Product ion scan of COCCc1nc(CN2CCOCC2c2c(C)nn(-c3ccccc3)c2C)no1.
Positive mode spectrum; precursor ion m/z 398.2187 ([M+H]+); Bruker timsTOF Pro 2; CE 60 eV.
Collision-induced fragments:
mz,intensity
185.1082,100
144.0812,38
98.0604,33
118.0653,29
143.0718,23
173.1083,22
215.1189,18
199.1236,15
77.0386,13
117.0579,12
130.0666,9
